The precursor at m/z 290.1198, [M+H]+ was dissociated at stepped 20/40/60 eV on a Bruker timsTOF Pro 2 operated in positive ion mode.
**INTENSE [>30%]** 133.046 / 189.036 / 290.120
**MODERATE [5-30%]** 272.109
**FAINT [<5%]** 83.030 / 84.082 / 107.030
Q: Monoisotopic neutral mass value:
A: 289.1114
Q: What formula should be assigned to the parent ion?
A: C16H17FNO3+
Q: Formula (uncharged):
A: C16H16FNO3
Q: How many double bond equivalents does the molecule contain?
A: 9
Q: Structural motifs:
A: amide; alcohol; benzene ring; piperidine; furan; aryl fluoride
Q: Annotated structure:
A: O=C(c1ccc(-c2ccc(F)cc2)o1)N1CCC(O)CC1
